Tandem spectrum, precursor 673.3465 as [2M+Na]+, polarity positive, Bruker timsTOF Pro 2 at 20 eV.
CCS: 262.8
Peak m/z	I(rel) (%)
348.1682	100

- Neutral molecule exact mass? 325.1790
- Suggest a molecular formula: C19H23N3O2
- Assigned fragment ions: 348.1682 C19H23N3NaO2+
